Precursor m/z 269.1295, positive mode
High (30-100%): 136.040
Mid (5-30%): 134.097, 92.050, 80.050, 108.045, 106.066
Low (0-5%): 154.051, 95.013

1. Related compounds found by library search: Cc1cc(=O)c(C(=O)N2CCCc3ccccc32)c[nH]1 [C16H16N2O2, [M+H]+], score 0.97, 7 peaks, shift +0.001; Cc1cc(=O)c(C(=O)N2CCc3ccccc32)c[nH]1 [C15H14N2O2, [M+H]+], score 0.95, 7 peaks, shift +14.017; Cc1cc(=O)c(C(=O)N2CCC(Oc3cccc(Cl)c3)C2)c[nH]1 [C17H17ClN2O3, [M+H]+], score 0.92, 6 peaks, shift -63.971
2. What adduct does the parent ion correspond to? [M+H]+
3. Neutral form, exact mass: 268.1212
4. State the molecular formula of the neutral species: C16H16N2O2
5. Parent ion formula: C16H17N2O2+
6. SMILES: Cc1cc(=O)c(C(=O)N2CC(C)c3ccccc32)c[nH]1
7. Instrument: Bruker timsTOF Pro 2
8. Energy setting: 40 eV
